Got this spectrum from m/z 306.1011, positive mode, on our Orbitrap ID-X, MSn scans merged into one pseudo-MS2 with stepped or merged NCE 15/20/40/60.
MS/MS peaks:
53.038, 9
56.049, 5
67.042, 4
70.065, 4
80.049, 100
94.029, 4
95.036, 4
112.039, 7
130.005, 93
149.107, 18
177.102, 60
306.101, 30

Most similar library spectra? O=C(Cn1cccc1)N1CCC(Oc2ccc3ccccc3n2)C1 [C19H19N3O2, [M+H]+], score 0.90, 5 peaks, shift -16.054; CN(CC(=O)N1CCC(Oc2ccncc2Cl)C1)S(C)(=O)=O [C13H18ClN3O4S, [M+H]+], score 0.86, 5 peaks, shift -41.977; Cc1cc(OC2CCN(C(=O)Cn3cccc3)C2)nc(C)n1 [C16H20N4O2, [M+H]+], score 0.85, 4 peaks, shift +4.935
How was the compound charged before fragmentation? [M+H]+
What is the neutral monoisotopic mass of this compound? 305.0931
Elemental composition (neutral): C15H16ClN3O2
Best-matching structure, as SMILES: O=C(Cn1cccc1)N1CCC(Oc2ccncc2Cl)C1
